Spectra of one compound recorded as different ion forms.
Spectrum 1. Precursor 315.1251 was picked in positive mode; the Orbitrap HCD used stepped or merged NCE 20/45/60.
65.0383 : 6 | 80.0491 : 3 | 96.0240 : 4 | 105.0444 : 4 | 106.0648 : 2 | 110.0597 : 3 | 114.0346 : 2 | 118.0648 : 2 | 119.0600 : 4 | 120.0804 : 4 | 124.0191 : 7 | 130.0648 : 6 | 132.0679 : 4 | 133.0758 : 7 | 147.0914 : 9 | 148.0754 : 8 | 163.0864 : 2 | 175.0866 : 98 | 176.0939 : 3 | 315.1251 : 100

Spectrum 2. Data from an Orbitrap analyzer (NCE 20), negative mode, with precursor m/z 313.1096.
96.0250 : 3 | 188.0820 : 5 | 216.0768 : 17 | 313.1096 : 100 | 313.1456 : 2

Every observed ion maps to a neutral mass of 314.1178 from 315.1251 as [M+H]+, 314.1169 from 313.1096 as [M-H]-.
{"formula": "C16H15FN4O2", "fragments": "from the [M+H]+ precursor, 175.0866 C10H11N2O+, 147.0914 C9H11N2+, 133.0758 C8H9N2+, 130.0648 C9H8N+, 124.0191 C6H3FNO+", "smiles": "O=C(NCc1cncc(N2CCCC2=O)c1)c1cncc(F)c1"}
